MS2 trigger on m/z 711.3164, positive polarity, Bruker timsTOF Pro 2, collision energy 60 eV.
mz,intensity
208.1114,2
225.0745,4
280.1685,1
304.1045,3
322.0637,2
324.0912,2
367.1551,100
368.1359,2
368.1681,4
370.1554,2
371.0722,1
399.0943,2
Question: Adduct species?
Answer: [2M+Na]+
Question: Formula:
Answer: C18H21FN4O2
Question: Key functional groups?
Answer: amide, lactam, aniline nitrogen, nitrile, benzene ring, piperazine, aryl fluoride
Question: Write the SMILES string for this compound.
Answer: N#Cc1ccc(N2CCN(C(=O)CC3CCCC(=O)N3)CC2)c(F)c1
